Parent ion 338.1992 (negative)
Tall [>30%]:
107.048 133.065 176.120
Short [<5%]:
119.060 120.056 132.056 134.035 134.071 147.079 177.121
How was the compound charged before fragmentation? [M-H]-. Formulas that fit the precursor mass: C16H34FNOS2 (-0.3 ppm), C19H25N5O (+1.7 ppm), C15H33NO5S (-4.3 ppm), C16H31F2NO2S (+6.2 ppm), C12H30N5O4P (+8.7 ppm); 22 CHNOPSFCl formulas within 10 ppm. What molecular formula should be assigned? C19H25N5O. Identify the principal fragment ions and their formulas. 176.120 C10H14N3-, 132.056 C7H6N3-, 120.056 C6H6N3-. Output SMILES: N1(c2ccc(NC(=O)CNC(C)c3ccncc3)cn2)CCCCC1. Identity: N-[6-(piperidin-1-yl)pyridin-3-yl]-2-{[1-(pyridin-4-yl)ethyl]amino}acetamide. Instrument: Bruker timsTOF Pro 2. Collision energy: 60 eV. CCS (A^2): 197.4.
